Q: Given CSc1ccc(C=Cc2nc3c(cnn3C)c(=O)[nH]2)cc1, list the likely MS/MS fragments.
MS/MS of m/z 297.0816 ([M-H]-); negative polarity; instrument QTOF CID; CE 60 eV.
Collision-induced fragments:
**s 30-100%** 133.012 [C8H5S-], 158.007, 160.023, 266.027 [C13H6N4OS-], 281.050 [C14H9N4OS-]
**m 5-30%** 249.078 [C14H9N4O-], 279.034, 280.042
